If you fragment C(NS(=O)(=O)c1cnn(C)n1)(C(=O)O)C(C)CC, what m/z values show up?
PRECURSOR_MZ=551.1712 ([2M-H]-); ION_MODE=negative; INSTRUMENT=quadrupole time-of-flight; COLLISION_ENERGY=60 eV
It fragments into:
5-30%: 82.042 [C3H4N3-] 79.982 [H2NO2S-] | above 30% of base peak: 161.014 [C3H5N4O2S-] 146.003 [C3H4N3O2S-]
